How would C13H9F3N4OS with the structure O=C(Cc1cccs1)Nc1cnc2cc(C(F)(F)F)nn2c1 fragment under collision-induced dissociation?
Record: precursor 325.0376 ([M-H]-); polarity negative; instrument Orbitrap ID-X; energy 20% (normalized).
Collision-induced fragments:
m/z:122.990; abundance:35
m/z:187.022; abundance:41
m/z:201.038; abundance:88
m/z:227.017; abundance:93
m/z:282.030; abundance:42
m/z:325.035; abundance:999
